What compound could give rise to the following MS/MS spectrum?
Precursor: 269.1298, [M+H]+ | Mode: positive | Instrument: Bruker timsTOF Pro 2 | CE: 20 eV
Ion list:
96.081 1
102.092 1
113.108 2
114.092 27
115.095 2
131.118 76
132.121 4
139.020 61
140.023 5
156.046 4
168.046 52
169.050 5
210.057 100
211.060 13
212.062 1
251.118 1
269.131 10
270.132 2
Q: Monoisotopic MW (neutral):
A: 268.1223
Q: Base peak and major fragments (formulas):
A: 210.057 C10H9FNO3+; 139.020 C7H4FO2+; 131.118 C6H15N2O+
Q: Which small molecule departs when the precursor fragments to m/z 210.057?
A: C3H9N
Q: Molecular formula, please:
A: C13H17FN2O3
Q: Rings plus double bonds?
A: 6
Q: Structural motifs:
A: amide; phenol; benzene ring; aryl fluoride
Q: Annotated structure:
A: c1ccc(F)c(C(=O)NCCC(=O)NCCC)c1O
Q: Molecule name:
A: 3-[(2-fluoro-6-hydroxyphenyl)formamido]-N-propylpropanamide
